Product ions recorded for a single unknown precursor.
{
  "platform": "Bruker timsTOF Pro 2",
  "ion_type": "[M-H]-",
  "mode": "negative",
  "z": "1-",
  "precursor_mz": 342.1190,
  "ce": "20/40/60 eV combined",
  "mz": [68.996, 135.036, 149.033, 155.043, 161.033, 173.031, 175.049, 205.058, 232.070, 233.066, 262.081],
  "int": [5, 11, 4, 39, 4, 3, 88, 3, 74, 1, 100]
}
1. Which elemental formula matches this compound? C14H16F3N5O2
2. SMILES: CN(Cc1c[nH]cn1)C(=O)Cn1nc(C(F)(F)F)c2c1CCOC2
3. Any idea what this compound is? N-[(1H-imidazol-4-yl)methyl]-N-methyl-2-[3-(trifluoromethyl)-1H,4H,6H,7H-pyrano[4,3-c]pyrazol-1-yl]acetamide
